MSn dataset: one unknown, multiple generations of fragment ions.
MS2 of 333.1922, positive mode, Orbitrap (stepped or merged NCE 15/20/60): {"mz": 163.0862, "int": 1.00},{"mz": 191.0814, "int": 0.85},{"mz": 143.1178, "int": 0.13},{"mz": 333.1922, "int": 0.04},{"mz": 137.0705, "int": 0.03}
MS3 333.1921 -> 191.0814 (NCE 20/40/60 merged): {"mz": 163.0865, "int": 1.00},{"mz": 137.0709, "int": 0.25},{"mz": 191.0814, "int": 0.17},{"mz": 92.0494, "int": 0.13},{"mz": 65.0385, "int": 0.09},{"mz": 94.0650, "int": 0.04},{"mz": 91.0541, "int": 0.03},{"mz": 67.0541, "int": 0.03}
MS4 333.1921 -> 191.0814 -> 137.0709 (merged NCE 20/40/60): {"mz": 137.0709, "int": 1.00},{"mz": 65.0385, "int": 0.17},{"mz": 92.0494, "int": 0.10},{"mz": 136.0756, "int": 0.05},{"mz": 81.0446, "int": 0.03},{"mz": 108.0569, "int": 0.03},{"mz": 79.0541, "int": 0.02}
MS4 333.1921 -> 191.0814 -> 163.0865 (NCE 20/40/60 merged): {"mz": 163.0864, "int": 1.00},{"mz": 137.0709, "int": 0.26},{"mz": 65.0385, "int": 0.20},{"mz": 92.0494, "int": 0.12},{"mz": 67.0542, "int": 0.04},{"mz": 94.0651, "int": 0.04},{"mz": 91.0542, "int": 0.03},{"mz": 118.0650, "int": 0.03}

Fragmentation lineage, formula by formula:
C17H25N4O3+ -(C7H14N2O)-> C10H11N2O2+ -(C3H2O)-> C7H9N2O+
C17H25N4O3+ -(C7H14N2O)-> C10H11N2O2+ -(CO)-> C9H11N2O+
adduct: [M+H]+
formula: C17H24N4O3
smiles: CC(C(=O)NCCCN1CCCC1=O)n1nc2c(cc1=O)CCC2
